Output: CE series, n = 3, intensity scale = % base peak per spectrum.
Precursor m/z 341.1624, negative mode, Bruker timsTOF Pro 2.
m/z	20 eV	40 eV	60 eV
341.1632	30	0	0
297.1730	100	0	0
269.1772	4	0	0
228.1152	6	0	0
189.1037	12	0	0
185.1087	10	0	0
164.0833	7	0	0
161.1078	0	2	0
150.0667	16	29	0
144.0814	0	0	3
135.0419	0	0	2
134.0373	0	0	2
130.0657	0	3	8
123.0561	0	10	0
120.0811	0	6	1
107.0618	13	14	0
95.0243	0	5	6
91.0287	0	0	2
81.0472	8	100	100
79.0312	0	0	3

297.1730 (C17H21N4O-) dominates at low energy and 81.0472 (C4H5N2-) at high energy.
Note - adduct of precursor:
[M-H]-
Formula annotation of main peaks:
297.1730 C17H21N4O-, 189.1037 C11H13N2O-, 185.1087 C12H13N2-, 150.0667 C7H8N3O-, 81.0472 C4H5N2-
Molecular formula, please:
C18H22N4O3
Give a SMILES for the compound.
Cc1ccc(N2CCN(C(=O)c3cc(C(=O)O)nn3C)CC2)c(C)c1
